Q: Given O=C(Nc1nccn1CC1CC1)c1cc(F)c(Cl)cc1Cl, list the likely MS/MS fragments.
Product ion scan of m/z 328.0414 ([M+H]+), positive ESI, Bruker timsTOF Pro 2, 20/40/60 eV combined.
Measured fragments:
TALL [30-100%]: [190.9475	273.9949	328.0421]
MEDIUM [5-30%]: [162.9518	255.9840]
CCS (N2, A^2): 168.6
